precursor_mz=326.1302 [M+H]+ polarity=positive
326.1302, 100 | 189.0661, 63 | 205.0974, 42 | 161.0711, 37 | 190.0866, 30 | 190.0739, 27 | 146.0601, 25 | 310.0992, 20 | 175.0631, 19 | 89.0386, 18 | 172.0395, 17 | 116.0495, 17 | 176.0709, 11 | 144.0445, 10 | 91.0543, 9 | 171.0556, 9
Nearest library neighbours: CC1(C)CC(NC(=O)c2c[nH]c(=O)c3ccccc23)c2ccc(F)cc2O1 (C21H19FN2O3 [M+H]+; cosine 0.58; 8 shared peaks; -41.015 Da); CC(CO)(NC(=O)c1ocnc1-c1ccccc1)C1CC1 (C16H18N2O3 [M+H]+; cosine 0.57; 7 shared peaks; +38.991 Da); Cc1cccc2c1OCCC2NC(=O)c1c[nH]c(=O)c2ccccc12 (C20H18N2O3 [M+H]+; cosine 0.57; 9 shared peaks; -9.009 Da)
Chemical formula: C18H16FN3O2
Major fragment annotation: 310.0992 C17H13FN3O2+, 171.0556 C10H7N2O+, 91.0543 C7H7+, 89.0386 C7H5+
Which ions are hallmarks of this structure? 91.0543 = benzyl/tropylium
Groups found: methoxy, aniline nitrogen, benzene ring, pyrazole, aryl fluoride
Annotation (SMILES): COc1cc2c(cc1OC)-c1[nH]nc(Nc3cccc(F)c3)c1C2
Instrument: Orbitrap ID-X, MSn scans merged into one pseudo-MS2
Energy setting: NCE 20/40/45/60 merged
